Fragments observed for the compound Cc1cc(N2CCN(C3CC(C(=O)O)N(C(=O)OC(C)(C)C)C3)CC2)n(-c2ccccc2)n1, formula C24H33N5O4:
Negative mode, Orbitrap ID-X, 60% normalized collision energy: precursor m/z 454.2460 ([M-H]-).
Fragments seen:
57.0339:35 66.0341:100 73.0651:27 95.0480:21 172.0874:17[C10H10N3-] 186.1019:18 354.1915:17
